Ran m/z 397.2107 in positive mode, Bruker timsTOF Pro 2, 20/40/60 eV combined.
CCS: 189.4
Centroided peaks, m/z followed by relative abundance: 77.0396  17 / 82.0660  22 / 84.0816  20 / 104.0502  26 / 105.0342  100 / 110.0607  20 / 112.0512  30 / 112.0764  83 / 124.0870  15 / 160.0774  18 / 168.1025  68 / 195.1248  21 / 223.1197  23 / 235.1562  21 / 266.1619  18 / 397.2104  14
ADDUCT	[M+H]+
NEUTRAL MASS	396.2022
PRECURSOR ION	C19H25N8O2+
FRAGMENTS	235.1562 C12H19N4O+, 223.1197 C10H15N4O2+, 112.0764 C6H10NO+, 112.0512 C4H6N3O+, 82.0660 C5H8N+
DIAGNOSTIC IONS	84.0816 = tetrahydropyridinium (piperidine type), 77.0396 = phenyl
FORMULA	C19H24N8O2
RDBE	12
GROUPS	amide, aniline nitrogen, benzene ring, piperidine
SMILES	CC(C(=O)N1CCC(c2nc(N(C)C)no2)CC1)n1nnc(-c2ccccc2)n1
